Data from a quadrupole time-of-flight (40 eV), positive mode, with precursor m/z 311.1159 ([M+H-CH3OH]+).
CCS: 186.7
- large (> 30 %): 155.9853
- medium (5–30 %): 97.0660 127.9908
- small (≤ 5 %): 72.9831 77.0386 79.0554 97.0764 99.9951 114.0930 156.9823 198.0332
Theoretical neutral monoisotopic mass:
342.1346
What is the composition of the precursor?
C15H20ClN2O3+
Fragment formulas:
155.9853 C6H3ClNO2+; 127.9908 C5H3ClNO+; 114.0930 C6H12NO+; 99.9951 C4H3ClN+; 97.0660 C6H9O+; 79.0554 C6H7+; 77.0386 C6H5+
How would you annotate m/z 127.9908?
C5H3ClNO+
Assign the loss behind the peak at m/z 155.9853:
C9H17NO
What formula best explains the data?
C16H23ClN2O4
rdbe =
6
Notes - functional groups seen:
amide; methoxy; pyridine; aryl chloride
Structure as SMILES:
COC1(CNC(=O)c2cnc(OC(C)C)c(Cl)c2)CCOCC1
